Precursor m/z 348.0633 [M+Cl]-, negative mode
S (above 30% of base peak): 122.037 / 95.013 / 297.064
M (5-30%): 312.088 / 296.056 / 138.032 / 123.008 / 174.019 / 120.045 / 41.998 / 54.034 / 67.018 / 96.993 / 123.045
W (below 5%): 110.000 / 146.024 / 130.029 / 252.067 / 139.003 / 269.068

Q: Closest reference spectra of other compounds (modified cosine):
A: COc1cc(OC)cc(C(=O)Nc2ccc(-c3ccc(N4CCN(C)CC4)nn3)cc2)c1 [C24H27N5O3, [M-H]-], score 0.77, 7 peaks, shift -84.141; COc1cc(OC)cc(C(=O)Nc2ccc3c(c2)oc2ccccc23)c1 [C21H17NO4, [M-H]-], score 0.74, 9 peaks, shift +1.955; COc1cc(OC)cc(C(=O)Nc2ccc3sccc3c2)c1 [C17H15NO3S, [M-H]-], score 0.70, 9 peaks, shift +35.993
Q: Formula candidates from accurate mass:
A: C12H15F4NO4 (+0.6 ppm), C15H17F2NO2S (-2.9 ppm), C17H15NO5 (-3.6 ppm), C9H17ClFN5O4 (-4.5 ppm); 28 CHNOPSFCl formulas within 5 ppm
Q: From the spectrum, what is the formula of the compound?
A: C17H15NO5
Q: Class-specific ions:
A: 41.998 = cyanate
Q: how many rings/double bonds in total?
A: 11
Q: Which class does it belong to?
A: Organoheterocyclic compounds / Isocoumarans
Q: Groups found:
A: lactone; amide; methoxy; benzene ring
Q: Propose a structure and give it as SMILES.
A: COc1cc(OC)cc(C(=O)Nc2ccc3c(c2)COC3=O)c1
Q: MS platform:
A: Orbitrap ID-X
Q: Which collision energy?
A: NCE 60
